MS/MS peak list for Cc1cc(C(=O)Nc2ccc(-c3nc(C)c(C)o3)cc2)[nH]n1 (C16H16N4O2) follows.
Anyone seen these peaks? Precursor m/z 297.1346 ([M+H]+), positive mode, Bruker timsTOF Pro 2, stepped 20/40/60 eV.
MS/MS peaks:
90.0344:7 92.0502:4 109.0403:48 118.0292:4 119.0610:7 120.0449:9 145.0399:4 146.0250:15 189.1027:55 190.0992:9 215.0820:28 297.1357:100
